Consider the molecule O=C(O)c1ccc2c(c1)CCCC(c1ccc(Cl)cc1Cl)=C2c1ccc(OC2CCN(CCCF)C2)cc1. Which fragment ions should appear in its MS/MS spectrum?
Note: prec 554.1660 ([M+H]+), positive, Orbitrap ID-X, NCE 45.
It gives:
130.102   1000, 90.071   678, 84.081   278, 70.065   199, 110.096   76, 44.049   27, 158.976   21
